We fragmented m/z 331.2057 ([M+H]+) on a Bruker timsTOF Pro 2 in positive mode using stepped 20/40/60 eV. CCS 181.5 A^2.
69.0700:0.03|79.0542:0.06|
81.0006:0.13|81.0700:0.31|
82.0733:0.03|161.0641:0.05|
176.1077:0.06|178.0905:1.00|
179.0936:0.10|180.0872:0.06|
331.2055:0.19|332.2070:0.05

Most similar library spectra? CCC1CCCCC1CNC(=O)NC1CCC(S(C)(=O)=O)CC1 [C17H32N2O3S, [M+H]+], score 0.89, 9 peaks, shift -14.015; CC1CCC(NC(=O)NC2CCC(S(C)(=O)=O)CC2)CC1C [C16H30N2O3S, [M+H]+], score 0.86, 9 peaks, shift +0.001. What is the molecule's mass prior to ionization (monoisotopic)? 330.1977. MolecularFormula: C16H30N2O3S. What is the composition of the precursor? C16H31N2O3S+. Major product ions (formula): 178.0905 C7H16NO2S+, 81.0700 C6H9+, 81.0006 CH5O2S+. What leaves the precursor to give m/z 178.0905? C9H15NO. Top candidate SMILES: CCC1CCCCC1NC(=O)NC1CCC(S(C)(=O)=O)CC1.
